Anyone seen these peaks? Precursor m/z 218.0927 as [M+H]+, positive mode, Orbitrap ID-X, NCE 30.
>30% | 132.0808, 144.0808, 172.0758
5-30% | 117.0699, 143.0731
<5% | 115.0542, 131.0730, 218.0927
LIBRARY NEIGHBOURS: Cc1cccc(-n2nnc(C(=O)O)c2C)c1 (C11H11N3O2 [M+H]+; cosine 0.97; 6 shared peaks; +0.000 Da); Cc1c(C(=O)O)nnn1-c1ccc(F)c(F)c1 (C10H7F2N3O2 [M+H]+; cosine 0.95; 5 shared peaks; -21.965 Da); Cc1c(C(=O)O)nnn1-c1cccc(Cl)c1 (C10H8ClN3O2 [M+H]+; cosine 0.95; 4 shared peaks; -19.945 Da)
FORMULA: C11H11N3O2
SMILES: Cc1ccc(-n2nnc(C(=O)O)c2C)cc1
